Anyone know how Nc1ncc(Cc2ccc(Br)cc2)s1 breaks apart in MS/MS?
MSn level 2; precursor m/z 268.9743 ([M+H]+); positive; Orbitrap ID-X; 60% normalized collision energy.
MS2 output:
S [30-100%]: m/z 168.965
M [5-30%]: m/z 90.046, 130.065
W [0-5%]: m/z 59.990, 89.039, 131.073, 147.026, 190.056, 268.975
